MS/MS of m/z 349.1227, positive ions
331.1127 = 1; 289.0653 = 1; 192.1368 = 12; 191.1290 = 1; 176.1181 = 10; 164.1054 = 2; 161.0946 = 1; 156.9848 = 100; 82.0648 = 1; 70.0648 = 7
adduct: [M+H]+
neutral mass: 348.1153
candidate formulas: C17H18ClFN4O (+0.3 ppm), C16H25ClO4S (-2.3 ppm), C15H22FO6P (+4.7 ppm), C14H24ClF3O2S (+4.8 ppm), C17H20F4OS (-4.8 ppm); 47 CHNOPSFCl formulas within 5 ppm
formula: C17H18ClFN4O
fragments: 192.1368 C10H16N4+, 176.1181 C10H14N3+, 156.9848 C7H3ClFO+, 70.0648 C4H8N+
diagnostic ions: 70.0648 = pyrrolinium (proline/pyrrolidine immonium)
smiles: Cc1cc(CNC(=O)c2ccc(F)cc2Cl)nc(N2CCCC2)n1
instrument: Orbitrap ID-X
collision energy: NCE 60
